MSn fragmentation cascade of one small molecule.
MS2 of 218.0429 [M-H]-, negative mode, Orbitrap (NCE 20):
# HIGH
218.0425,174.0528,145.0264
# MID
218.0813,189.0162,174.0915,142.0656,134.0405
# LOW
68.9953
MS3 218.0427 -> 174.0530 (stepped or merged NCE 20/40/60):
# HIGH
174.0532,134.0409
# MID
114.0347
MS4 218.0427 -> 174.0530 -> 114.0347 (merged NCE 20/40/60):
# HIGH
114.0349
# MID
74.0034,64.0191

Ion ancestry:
C9H7F3NO2- -(CO2)-> C8H7F3N- -(F3H3)-> C8H4N-
Which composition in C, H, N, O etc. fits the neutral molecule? C9H8F3NO2. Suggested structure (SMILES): O=C(O)CNc1ccccc1C(F)(F)F.
